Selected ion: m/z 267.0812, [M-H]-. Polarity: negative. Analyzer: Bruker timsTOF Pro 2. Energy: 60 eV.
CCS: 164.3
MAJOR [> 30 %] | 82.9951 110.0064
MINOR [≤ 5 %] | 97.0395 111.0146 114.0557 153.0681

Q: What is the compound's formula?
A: C12H16N2O3S
Q: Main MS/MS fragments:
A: 110.0064 C5H4NS-; 82.9951 C4H3S-
Q: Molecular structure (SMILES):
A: C1CCC(C(=O)O)N1CC(=O)NCc1cccs1
